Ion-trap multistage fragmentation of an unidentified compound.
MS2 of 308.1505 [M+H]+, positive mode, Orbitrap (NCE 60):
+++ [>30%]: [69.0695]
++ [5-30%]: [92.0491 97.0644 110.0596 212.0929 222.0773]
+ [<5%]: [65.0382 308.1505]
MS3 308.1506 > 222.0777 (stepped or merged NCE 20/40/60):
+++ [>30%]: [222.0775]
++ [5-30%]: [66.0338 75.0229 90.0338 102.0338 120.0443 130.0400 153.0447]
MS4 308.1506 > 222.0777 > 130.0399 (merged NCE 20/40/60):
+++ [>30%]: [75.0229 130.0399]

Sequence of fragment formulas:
C17H18N5O+ -(C5H10O)-> C12H8N5+
Formula	C17H17N5O
Smiles	n1cn2nc(-c3cccc(NC(=O)C4CCCC4)c3)ccc2n1
